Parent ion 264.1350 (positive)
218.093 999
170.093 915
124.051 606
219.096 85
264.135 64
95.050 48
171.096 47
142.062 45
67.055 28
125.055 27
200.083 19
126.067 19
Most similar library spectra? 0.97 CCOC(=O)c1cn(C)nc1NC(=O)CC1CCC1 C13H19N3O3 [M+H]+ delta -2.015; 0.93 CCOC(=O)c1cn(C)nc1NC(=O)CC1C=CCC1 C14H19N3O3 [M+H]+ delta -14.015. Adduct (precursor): [M+H]+. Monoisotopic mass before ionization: 263.1270. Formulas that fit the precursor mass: C13H17N3O3 (+2.8 ppm), C8H18ClN7O (+6.0 ppm), C7H18N7O2P (+6.7 ppm); 11 CHNOPSFCl formulas within 10 ppm. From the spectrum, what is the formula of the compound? C13H17N3O3. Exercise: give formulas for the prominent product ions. 218.093 C11H12N3O2+; 170.093 C7H12N3O2+; 142.062 C5H8N3O2+; 124.051 C5H6N3O+; 95.050 C6H7O+. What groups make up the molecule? ester; amide; pyrazole. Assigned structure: CCOC(=O)c1cn(C)nc1NC(=O)C1CC=CC1. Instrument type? Bruker timsTOF Pro 2. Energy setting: 20 eV. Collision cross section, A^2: 159.6.
